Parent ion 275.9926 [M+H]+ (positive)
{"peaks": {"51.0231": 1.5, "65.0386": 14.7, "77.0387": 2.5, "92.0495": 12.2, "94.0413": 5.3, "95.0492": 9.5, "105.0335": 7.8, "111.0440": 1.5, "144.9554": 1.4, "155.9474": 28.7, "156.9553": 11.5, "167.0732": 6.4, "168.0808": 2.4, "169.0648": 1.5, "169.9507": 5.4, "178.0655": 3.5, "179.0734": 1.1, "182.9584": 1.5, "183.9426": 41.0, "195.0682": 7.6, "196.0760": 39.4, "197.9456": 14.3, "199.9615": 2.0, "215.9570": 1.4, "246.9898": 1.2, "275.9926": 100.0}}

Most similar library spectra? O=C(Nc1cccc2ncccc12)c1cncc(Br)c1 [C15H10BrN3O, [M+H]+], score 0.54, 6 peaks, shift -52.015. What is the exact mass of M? 274.9849. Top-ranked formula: C13H9NOSe. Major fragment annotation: 197.9456 C7H4NOSe+, 169.9507 C6H4NSe+. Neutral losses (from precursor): C6H6 (benzene) to 197.9456. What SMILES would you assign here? O=c1c2ccccc2[se]n1-c1ccccc1. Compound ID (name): ebselen. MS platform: Orbitrap ID-X. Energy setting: NCE 20/45/60 merged.
